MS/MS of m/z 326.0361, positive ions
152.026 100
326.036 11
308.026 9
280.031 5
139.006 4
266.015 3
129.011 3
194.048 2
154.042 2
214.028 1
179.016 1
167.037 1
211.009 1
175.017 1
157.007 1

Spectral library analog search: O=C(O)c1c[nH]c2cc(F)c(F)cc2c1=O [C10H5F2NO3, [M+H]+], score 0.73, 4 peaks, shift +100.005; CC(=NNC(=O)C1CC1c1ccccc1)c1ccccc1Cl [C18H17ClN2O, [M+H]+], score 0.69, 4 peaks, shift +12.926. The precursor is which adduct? [M+H]+. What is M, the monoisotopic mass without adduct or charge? 325.0288. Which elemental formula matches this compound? C13H12ClN3O3S. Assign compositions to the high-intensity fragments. 308.026 C13H11ClN3O2S+, 280.031 C12H11ClN3OS+, 152.026 C8H7ClN+. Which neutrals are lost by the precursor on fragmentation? H2O (water) to 308.026, CH2O2 (formic acid (or H2O + CO)) to 280.031. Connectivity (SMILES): CC(=NNC1=NC(=O)C(CC(=O)O)S1)c1ccc(Cl)cc1. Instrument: Orbitrap ID-X. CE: NCE 30.
